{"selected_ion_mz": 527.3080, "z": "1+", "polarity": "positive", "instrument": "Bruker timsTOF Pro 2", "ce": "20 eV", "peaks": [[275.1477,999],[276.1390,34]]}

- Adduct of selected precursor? [2M+Na]+
- Neutral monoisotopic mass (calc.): 252.1586
- Which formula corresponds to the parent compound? C12H20N4O2
- Formula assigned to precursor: C24H40N8NaO4+
